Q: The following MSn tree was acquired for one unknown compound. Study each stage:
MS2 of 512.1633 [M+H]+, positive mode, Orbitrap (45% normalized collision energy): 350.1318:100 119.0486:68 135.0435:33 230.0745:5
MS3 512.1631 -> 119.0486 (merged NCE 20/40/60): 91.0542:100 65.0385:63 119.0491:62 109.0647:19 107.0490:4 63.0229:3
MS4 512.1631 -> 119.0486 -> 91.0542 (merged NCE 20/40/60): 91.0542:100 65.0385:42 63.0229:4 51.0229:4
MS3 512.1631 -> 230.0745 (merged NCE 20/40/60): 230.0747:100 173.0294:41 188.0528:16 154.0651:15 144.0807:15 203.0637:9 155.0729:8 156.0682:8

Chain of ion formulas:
C29H26N3O4S+ -(C21H19N3O3S)-> C8H7O+ -(CO)-> C7H7+
C29H26N3O4S+ -(C17H14O4)-> C12H12N3S+
formula: C29H25N3O4S
smiles: Cc1ccccc1C(=O)N1CCc2cc(-c3nc(NC(=O)Cc4ccc5c(c4)OCO5)sc3C)ccc21
